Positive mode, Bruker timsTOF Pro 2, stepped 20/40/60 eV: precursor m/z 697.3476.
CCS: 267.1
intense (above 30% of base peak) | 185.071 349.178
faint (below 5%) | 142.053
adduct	[2M+H]+
formula	C19H20N6O
fragments	349.178 C19H21N6O+; 185.071 C11H9N2O+
groups	amide; benzene ring; piperazine; pyrazole
smiles	Cn1cc(C(=O)N2CCN(c3cnccn3)CC2)c(-c2ccccc2)n1
